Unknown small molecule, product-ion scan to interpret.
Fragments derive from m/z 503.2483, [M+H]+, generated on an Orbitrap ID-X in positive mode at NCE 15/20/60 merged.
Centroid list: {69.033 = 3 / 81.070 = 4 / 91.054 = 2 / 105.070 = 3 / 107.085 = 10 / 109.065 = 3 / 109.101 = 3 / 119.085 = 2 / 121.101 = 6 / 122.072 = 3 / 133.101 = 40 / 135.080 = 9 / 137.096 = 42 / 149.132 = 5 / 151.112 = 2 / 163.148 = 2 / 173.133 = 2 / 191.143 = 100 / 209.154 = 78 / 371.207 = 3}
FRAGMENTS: 209.154 C13H21O2+; 191.143 C13H19O+; 149.132 C11H17+; 137.096 C9H13O+; 135.080 C9H11O+; 133.101 C10H13+; 121.101 C9H13+; 107.085 C8H11+
FORMULA: C24H38O11
NAME: Salvionoside B
SMILES: CC1=CC(=O)CC(C)(C)C1C=CC(C)OC1OC(CO)C(O)C(O)C1OC1OCC(O)(CO)C1O
REPORTED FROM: Trifolium alexandrinum
